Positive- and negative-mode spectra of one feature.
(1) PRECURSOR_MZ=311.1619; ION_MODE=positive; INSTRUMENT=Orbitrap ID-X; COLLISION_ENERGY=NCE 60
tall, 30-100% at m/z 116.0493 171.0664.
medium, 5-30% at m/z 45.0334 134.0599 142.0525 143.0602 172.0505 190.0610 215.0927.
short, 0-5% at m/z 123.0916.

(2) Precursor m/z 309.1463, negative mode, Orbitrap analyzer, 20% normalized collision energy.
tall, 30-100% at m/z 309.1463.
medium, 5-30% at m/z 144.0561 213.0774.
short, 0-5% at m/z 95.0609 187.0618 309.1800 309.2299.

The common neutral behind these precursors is 310.1546 from 311.1619 as [M+H]+; 310.1536 from 309.1463 as [M-H]-.
formula: C16H18N6O
fragments: from the [M+H]+ precursor, 215.0927 C11H11N4O+, 172.0505 C9H6N3O+, 171.0664 C9H7N4+, 123.0916 C7H11N2+
smiles: Cc1cc(C)n(CCNC(=O)c2cc(-c3ccccn3)n[nH]2)n1
